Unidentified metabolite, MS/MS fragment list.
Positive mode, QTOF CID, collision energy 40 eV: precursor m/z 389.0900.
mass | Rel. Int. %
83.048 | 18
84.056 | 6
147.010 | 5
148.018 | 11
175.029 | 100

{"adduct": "[M+H]+", "formula": "C15H15F3N4O3S", "smiles": "Cn1nncc1S(=O)(=O)N1CC=C(c2cccc(OC(F)(F)F)c2)CC1"}
